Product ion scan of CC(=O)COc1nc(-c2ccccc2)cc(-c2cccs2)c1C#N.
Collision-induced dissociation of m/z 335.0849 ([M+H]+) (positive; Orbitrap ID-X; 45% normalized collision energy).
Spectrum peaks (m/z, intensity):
57.033: 0.07 <C3H5O+>, 75.044: 0.03 <C3H7O2+>
84.080: 0.04, 248.052: 0.04 <C16H10NS+>
261.048: 0.11 <C16H9N2S+>, 264.047: 0.05 <C16H10NOS+>
266.063: 0.10 <C16H12NOS+>, 279.058: 1.00 <C16H11N2OS+>
292.067: 0.05 <C17H12N2OS+>, 293.075: 0.05 <C17H13N2OS+>
335.085: 0.04 <C19H15N2O2S+>
